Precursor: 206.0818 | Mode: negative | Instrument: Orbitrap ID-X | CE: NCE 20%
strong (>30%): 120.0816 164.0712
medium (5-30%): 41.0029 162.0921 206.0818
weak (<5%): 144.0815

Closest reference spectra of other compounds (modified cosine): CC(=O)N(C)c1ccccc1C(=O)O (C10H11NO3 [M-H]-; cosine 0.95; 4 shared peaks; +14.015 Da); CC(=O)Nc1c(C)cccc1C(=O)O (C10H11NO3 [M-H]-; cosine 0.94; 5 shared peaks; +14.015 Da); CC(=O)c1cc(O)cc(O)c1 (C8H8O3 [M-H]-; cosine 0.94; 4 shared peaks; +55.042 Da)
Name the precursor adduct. [M-H]-
Which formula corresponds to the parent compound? C11H13NO3
Structure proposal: c1(C(=O)O)cc(C)cc(C)c1NC(C)=O
Library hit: 2-acetamido-3,5-dimethylbenzoic acid
